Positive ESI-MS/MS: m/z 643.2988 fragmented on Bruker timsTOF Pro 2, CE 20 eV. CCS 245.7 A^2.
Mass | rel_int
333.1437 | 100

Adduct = [2M+Na]+
Formula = C16H18N6O
Precursor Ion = C32H36N12NaO2+
